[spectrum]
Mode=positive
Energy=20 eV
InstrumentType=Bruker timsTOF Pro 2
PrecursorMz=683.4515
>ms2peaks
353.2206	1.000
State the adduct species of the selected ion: [2M+Na]+. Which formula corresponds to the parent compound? C20H30N2O2.
